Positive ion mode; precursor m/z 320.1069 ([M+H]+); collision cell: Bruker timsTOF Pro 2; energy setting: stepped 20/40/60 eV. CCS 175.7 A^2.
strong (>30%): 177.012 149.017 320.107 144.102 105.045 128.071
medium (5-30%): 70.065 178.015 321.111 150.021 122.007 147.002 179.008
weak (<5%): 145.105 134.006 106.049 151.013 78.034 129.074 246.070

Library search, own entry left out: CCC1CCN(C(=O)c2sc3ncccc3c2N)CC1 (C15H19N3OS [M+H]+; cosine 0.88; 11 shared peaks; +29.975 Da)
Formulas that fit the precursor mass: C15H17N3O3S (+1.8 ppm), C15H14FN3O4 (+8.7 ppm), C12H19Cl2N5O (+9.3 ppm); 60 CHNOPSFCl formulas within 10 ppm
What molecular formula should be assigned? C15H17N3O3S
Can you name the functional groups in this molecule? ester; amide; methoxy; pyridine; pyrrolidine; thiophene
Putative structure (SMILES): COC(=O)CC1CCCN1C(=O)c1sc2ncccc2c1N
